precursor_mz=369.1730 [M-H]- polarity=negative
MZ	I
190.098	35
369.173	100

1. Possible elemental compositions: C12H24F6N4O2 (-0.2 ppm), C20H23FN4O2 (-0.6 ppm), C19H30O5S (-3.0 ppm), C13H20F2N10O (+3.6 ppm), C12H30N6O3S2 (-4.9 ppm); 32 CHNOPSFCl formulas within 5 ppm
2. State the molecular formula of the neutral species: C20H23FN4O2
3. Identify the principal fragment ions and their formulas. 190.098 C10H12N3O-
4. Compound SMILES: Cc1nc2c(c(C)c1CC(=O)NC(C)(C)c1ccc(F)cc1)c(=O)[nH]n2C
5. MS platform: Orbitrap ID-X
6. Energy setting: NCE 20
